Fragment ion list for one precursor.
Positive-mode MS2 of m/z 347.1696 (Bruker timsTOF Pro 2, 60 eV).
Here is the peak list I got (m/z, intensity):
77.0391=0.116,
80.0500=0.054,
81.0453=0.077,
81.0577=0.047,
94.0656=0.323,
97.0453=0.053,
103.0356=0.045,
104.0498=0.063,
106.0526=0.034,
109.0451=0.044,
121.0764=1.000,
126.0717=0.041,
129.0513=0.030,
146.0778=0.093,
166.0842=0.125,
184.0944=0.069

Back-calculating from [M+H]+, 347.1696 - 1.0073 yields a neutral mass of 346.1623 Da.
10 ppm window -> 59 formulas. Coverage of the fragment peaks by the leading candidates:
C10H19FN10O3 -0.7 ppm, 100%
C15H21F3N4O2 +1.9 ppm, 100%
C13H18N10O2 +2.6 ppm, 94%
C15H24F2N4OS -4.5 ppm, 100%
C18H20F2N4O +5.2 ppm, 100%
Both C15H21F3N4O2 and C10H19FN10O3 annotate the same product ions, yet the formula is C15H21F3N4O2 (+1.9 ppm, RDBE 6).
Fragments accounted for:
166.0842 C7H11F3N+, loss of C8H11N3O2
146.0778 C7H10F2N+, loss of C8H12FN3O2
121.0764 C7H9N2+, loss of C8H13F3N2O2
94.0656 C6H8N+, loss of C9H14F3N3O2
81.0453 C4H5N2+, loss of C11H17F3N2O2
Matched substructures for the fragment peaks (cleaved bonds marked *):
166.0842 *N1CCCC(*)(C(F)(F)F)CC1
121.0764 *C1CCCc2cn[nH]c21
81.0453 *Cc1cn[nH]c1*
We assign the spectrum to 4-hydroxy-N-(4,5,6,7-tetrahydro-1H-indazol-7-yl)-4-(trifluoromethyl)azepane-1-carboxamide, formula C15H21F3N4O2, SMILES O=C(NC1CCCc2cn[nH]c21)N1CCCC(O)(C(F)(F)F)CC1.
